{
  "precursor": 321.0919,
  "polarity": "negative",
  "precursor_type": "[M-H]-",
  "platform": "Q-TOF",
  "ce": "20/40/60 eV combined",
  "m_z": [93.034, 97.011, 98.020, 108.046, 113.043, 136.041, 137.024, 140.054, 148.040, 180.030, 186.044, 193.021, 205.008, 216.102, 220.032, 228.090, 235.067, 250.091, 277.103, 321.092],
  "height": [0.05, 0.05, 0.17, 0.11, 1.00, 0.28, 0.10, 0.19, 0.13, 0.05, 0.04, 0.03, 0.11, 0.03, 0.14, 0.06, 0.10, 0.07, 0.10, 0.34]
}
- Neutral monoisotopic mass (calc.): 322.0987
- Elemental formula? C15H18N2O4S
- Total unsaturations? 8
- Connectivity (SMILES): Cc1oc(CNC(=O)c2scnc2C(C)(C)C)cc1C(=O)O
